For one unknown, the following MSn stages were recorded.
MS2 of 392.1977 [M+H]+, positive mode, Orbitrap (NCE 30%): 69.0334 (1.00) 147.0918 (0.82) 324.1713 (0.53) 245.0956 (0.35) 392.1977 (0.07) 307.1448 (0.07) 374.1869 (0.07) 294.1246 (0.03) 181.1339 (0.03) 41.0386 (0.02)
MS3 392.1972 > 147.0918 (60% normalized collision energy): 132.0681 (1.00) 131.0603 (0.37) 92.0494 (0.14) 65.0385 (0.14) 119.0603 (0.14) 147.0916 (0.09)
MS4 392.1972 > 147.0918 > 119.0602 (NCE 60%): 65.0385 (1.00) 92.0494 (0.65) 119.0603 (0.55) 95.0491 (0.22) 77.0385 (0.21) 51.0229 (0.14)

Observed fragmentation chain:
C23H26N3O3+ -(C14H15NO3)-> C9H11N2+ -(C2H4)-> C7H7N2+
{"formula": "C23H25N3O3", "smiles": "CCC1=Nc2ccccc2N=C(NC(=O)C2CC2)C1c1ccc(OC)c(OC)c1"}
